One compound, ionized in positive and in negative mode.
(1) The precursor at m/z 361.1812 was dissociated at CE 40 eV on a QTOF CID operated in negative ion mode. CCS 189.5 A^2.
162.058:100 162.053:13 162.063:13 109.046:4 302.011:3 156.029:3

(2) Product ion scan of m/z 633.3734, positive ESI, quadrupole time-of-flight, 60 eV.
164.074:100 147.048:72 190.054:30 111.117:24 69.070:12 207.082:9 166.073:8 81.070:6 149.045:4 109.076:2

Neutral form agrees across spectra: 316.1830 from 361.1812 as [M+HCOO]-, 316.1831 from 633.3734 as [2M+H]+.
- Formula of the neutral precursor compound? C15H28N2O3S
- Annotate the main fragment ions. from the [2M+H]+ precursor, 190.054 C7H12NO3S+; 164.074 C6H14NO2S+; 147.048 C6H11O2S+; 111.117 C8H15+; 69.070 C5H9+
- State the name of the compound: 3-(2-cyclopentylpropan-2-yl)-1-[(1,1-dioxo-1lambda6-thian-4-yl)methyl]urea
- What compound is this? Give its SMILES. CC(C)(NC(=O)NCC1CCS(=O)(=O)CC1)C1CCCC1
